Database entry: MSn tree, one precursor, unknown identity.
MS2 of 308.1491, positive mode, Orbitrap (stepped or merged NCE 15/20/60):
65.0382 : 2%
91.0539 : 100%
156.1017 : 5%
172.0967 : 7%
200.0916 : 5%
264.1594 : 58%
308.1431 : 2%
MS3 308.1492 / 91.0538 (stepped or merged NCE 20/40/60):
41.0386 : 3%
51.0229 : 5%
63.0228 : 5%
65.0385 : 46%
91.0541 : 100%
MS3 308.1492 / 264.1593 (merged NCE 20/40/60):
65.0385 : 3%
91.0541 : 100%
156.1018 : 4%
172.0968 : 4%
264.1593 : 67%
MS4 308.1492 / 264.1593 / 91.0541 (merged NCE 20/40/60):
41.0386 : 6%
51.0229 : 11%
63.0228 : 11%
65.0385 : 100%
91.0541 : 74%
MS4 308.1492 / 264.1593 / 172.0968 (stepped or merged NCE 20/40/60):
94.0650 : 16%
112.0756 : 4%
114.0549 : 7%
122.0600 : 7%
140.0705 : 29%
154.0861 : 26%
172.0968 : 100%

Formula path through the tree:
C16H22NO5+, minus C9H15NO5 gives C7H7+
C16H22NO5+, minus CO2 gives C15H22NO3+, minus C8H15NO3 gives C7H7+
C16H22NO5+, minus CO2 gives C15H22NO3+, minus C7H8 gives C8H14NO3+
1. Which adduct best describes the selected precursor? [M+H]+
2. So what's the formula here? C16H21NO5
3. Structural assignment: COC(=O)C1CCC(CO)N(C(=O)OCc2ccccc2)C1
